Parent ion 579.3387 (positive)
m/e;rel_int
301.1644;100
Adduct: [2M+Na]+
Formula: C14H22N4O2
Precursor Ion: C28H44N8NaO4+
Instrument: Bruker timsTOF Pro 2
Collision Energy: 20 eV
Ccs: 272.4
